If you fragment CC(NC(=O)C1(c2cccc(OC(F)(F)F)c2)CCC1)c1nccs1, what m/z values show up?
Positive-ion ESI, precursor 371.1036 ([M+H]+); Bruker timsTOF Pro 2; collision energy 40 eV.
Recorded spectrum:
mz[109.0455] = 6
mz[112.0222] = 30
mz[127.0549] = 3
mz[128.0628] = 5
mz[129.0705] = 24
mz[149.0766] = 12
mz[175.0371] = 21
mz[187.0371] = 23
mz[200.0450] = 3
mz[215.0686] = 100
